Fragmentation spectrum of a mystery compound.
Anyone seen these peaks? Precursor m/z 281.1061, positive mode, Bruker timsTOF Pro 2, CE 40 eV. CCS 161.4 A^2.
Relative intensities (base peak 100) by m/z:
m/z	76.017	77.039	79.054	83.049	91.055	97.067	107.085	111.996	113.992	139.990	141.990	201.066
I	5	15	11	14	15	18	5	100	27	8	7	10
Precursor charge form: [M+H]+
Molecular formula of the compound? C14H17ClN2O2
Annotation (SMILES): CC(=O)Nc1cc(Cl)ccc1C(=O)N1CCCCC1
